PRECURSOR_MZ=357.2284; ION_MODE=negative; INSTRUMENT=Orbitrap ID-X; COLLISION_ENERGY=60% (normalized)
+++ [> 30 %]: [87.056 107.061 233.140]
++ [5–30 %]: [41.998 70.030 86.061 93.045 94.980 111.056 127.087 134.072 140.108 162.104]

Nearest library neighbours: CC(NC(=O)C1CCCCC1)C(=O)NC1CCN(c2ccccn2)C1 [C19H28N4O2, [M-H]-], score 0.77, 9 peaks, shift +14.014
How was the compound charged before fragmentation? [M-H]-
Formula: C20H30N4O2
Annotate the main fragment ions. 233.140 C12H17N4O-; 107.061 C6H7N2-; 87.056 C3H7N2O-
Compound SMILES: C1CCCCC1CC(=O)NC(C)C(=O)NC1CCN(c2ccccn2)C1
